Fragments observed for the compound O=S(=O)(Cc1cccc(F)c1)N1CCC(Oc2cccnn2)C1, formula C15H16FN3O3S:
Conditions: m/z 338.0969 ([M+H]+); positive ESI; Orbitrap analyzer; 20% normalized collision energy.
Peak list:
68.049	3
97.039	54
109.045	48
137.071	2
178.103	100
242.065	3
338.097	6
